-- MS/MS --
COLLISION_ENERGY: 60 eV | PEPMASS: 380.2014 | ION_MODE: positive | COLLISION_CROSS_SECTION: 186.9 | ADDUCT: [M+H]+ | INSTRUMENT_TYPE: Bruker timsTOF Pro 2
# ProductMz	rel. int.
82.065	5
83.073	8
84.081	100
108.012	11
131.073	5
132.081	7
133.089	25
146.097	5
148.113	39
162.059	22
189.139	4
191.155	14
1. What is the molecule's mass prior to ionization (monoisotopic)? 379.1930
2. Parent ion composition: C19H30N3O3S+
3. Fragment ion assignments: 148.113 C10H14N+; 133.089 C9H11N+; 84.081 C5H10N+
4. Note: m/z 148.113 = C10H14N+
5. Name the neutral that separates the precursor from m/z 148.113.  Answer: C9H16N2O3S
6. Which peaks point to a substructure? 84.081 = tetrahydropyridinium (piperidine type)
7. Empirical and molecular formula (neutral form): C19H29N3O3S
8. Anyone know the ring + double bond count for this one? 7
9. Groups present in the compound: amide, aniline nitrogen, sulfonamide, benzene ring, piperidine, piperazine
10. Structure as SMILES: Cc1cccc(N2CCN(C(=O)C3CCCN(S(C)(=O)=O)C3)CC2)c1C
